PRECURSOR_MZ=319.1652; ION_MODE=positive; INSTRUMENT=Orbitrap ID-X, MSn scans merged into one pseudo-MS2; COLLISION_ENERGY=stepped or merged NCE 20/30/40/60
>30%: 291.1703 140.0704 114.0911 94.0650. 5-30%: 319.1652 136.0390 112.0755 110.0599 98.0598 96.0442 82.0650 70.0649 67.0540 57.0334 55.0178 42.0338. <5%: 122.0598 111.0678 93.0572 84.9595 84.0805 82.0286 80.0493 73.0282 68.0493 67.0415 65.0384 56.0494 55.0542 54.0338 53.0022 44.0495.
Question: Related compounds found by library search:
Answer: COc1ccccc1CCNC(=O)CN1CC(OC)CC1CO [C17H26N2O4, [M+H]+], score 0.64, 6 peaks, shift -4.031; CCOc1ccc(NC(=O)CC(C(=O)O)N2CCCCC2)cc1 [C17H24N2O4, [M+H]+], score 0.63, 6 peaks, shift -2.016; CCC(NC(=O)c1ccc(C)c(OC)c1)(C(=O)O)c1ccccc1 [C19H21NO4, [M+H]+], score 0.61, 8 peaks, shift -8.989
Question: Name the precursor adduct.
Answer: [M+H]+
Question: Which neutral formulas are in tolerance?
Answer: C17H22N2O4 (-0.1 ppm), C15H24F2N2OS (+0.6 ppm), C9H24ClFN6O3 (-1.0 ppm), C10H22N8O2S (-2.3 ppm); 17 CHNOPSFCl formulas within 5 ppm
Question: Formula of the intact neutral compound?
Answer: C17H22N2O4
Question: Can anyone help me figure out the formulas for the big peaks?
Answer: 291.1703 C16H23N2O3+; 140.0704 C7H10NO2+; 136.0390 C7H6NO2+; 114.0911 C6H12NO+; 94.0650 C6H8N+
Question: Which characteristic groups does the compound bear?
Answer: imide; tertiary amine; benzene ring; morpholine
Question: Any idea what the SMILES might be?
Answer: CCCOc1ccccc1N1C(=O)CC(N2CCOCC2)C1=O
